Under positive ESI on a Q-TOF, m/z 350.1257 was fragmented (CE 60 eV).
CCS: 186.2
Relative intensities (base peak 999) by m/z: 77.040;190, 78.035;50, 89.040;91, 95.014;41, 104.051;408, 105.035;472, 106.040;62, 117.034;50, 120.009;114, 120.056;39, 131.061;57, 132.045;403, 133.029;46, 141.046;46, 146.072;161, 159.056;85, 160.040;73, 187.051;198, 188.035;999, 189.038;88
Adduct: [M+H]+
Which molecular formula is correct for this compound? C18H15N5O3
Any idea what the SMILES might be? N#Cc1cccnc1NCCNC(=O)c1ccc(-c2ccco2)[nH]c1=O
